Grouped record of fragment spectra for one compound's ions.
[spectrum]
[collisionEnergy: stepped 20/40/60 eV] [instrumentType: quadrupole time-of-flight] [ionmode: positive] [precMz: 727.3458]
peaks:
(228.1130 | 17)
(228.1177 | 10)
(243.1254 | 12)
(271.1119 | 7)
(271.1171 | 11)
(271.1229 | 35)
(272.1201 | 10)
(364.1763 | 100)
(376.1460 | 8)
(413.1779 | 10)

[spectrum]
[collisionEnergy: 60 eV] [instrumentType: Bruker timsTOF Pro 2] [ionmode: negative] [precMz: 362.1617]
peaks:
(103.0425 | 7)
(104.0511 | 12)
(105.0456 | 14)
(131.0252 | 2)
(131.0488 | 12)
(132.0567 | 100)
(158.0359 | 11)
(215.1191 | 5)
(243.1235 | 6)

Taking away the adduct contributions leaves 363.1693 from 727.3458 as [2M+H]+, 363.1690 from 362.1617 as [M-H]-.
Formula: C20H21N5O2
Fragments: from the [M-H]- precursor, 158.0359 C8H4N3O-; 132.0567 C7H6N3-; 105.0456 C6H5N2-; 104.0511 C7H6N-; 103.0425 C7H5N-
Name: N3-(1H-indazol-5-yl)-N1-phenylpiperidine-1,3-dicarboxamide
Smiles: O=C(Nc1ccc2[nH]ncc2c1)C1CCCN(C(=O)Nc2ccccc2)C1
